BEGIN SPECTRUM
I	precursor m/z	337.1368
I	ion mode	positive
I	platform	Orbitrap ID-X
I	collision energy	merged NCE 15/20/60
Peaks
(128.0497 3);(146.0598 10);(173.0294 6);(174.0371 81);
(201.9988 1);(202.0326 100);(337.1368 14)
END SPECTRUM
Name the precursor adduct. [M+H]+. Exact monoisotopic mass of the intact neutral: 336.1296. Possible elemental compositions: C20H20N2OS (-0.3 ppm), C8H20F3N6O3P (+2.6 ppm), C17H21FN2O2S (-3.7 ppm); 31 CHNOPSFCl formulas within 5 ppm. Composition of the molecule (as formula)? C20H20N2OS. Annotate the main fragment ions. 202.0326 C11H8NOS+, 174.0371 C10H8NS+, 173.0294 C10H7NS+, 146.0598 C9H8NO+. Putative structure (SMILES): Cc1cc(C)c(NC(=O)CSc2nccc3ccccc23)c(C)c1.
